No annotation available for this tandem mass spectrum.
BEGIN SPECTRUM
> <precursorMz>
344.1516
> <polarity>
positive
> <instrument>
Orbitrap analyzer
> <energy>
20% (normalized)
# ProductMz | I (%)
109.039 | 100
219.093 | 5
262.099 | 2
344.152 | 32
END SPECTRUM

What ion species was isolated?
[M+H]+
Which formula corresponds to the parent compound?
C17H18FN5O2
Structure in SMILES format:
Cn1cc(C(=O)NC2CCN(c3nc4c(F)cccc4o3)CC2)cn1
